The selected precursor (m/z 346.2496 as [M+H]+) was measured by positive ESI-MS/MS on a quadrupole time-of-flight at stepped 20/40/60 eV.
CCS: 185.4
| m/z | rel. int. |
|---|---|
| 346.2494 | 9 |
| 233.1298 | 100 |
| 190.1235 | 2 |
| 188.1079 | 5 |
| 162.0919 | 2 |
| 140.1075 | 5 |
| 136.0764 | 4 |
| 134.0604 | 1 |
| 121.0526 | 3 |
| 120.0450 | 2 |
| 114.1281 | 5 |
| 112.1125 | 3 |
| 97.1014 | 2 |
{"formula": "C20H31N3O2", "name": "2-ethyl-N-{[1-(2-methoxyphenyl)pyrrolidin-3-yl]methyl}-4-methylpyrrolidine-1-carboxamide", "smiles": "CCC1CC(C)CN1C(=O)NCC1CCN(c2ccccc2OC)C1"}
